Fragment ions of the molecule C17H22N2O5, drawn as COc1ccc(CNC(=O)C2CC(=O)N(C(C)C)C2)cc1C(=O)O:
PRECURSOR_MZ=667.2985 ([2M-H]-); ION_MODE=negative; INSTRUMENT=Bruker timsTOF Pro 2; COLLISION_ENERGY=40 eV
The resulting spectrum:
peak_mz = [119.0497, 169.0982, 218.0824, 259.1449, 289.1559, 333.1453];
relInt = [29, 100, 10, 52, 83, 58];
